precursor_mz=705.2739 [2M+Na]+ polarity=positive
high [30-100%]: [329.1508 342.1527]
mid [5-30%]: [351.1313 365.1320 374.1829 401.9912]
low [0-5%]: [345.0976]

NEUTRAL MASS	341.1427
FORMULA	C20H20FNO3
INSTRUMENT	Bruker timsTOF Pro 2
COLLISION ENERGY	20 eV
CCS	252.3
